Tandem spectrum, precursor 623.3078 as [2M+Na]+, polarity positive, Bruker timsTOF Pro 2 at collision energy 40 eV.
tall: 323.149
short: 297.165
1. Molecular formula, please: C16H20N4O2
2. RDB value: 9
